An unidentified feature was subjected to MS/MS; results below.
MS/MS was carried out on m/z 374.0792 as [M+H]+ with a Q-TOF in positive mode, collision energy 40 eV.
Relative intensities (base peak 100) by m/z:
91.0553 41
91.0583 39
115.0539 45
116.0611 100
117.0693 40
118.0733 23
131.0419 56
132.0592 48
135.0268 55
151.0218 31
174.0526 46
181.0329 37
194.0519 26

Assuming [M+H]+, subtracting the adduct gives 374.0792 - 1.0073 = 373.0719 Da for the neutral.
Got 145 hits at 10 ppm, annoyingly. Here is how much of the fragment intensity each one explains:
C10H12FN9O4S +0.6 ppm, 100%
C11H16N7O4PS -0.8 ppm, 100%
C12H16ClN7O3S -1.2 ppm, 100%
C15H14F3N3O3S +3.0 ppm, 100%
Product-ion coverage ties C15H14F3N3O3S with C10H12FN9O4S; formula assigned as C15H14F3N3O3S (+3.0 ppm, RDBE 9).
MS2 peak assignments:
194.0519 C9H6F2N3+, loss of C6H9FO3S
135.0268 C8H7S+, loss of C7H8F3N3O3
131.0419 C5H5F2N2+, loss of C10H10FNO3S
117.0693 C9H9+, loss of C6H6F3N3O3S
115.0539 C9H7+, loss of C6H8F3N3O3S
Final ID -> c12ccccc1C(NC(=O)c1cc(C(F)(F)F)nn1C)CCS2(=O)=O | C15H14F3N3O3S
